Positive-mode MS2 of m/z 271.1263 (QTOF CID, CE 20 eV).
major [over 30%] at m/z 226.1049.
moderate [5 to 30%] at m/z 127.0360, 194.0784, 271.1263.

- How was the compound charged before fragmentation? [M+H]+
- Which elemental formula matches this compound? C13H16F2N2O2
- Neutral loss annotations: CH3NO (formamide (or NH3 + CO)) to 226.1049
- Elucidated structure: COC1CC(C(N)=O)N(Cc2ccc(F)c(F)c2)C1
